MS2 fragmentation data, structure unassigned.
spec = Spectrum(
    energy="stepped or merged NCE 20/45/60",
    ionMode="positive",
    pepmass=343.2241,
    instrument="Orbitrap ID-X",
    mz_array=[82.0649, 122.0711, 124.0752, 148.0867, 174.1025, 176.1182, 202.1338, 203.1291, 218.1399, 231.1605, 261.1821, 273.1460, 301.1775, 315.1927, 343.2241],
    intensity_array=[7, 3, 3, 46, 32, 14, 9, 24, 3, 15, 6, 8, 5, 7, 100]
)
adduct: [M+H]+
formula: C18H26N6O
smiles: CC(C)c1noc(CN2CCN(c3cc(C4CCC4)ncn3)CC2)n1
